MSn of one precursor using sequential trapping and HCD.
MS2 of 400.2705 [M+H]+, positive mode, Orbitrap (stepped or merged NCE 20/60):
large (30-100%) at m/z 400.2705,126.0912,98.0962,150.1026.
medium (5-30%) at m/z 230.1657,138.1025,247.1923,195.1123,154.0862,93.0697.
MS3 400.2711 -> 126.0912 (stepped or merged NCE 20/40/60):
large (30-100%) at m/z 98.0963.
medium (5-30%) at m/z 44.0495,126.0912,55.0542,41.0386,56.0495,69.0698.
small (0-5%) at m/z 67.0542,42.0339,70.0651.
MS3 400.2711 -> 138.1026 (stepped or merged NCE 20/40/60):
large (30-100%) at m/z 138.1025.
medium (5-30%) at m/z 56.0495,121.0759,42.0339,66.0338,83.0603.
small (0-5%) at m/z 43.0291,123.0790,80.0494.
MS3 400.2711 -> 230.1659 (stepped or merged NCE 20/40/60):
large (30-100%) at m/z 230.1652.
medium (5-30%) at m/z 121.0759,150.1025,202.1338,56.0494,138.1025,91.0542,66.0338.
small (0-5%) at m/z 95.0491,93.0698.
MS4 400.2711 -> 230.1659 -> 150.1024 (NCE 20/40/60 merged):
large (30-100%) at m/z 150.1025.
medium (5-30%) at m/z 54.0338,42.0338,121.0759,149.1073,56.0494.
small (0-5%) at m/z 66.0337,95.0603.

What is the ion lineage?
C22H34N5O2+ -(C15H22N4O)-> C7H12NO+
C22H34N5O2+ -(C15H22N2O2)-> C7H12N3+
C22H34N5O2+ -(C8H14N2O2)-> C14H20N3+ -(C6H8)-> C8H12N3+
- State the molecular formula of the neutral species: C22H33N5O2
- Suggested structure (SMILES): CCc1nc(C)cc(N2CCC3(NC(=O)CN4CCCCCC4=O)CCCC23)n1
